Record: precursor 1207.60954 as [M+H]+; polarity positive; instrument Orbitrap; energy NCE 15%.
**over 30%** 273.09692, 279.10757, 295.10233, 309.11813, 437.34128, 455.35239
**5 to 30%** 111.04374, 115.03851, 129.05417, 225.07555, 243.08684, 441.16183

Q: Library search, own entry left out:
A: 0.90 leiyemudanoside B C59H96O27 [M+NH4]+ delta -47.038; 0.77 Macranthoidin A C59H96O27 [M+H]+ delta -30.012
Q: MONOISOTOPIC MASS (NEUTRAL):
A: 1206.6033
Q: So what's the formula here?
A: C58H94O26
Q: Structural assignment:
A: CC1OC(OC2C(OC3CCC4(C)C(CCC5(C)C4CC=C4C6CC(C)(C)CCC6(C(=O)OC6OC(CO)C(OC7OC(CO)C(O)C(O)C7O)C(O)C6O)CCC45C)C3(C)CO)OCC(O)C2OC2OCC(O)C(O)C2O)C(O)C(O)C1O
Q: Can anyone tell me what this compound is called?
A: Fulvotomentoside A
